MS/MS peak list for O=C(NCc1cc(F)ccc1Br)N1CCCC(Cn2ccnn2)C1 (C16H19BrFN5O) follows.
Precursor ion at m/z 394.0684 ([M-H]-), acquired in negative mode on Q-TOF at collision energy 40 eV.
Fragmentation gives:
strong (>30%): 78.919 [Br-] 148.020 [C8H3FNO-] 227.947 [C8H4BrFNO-]
weak (<5%): 137.109 [C8H13N2-] 68.028
CCS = 183.6
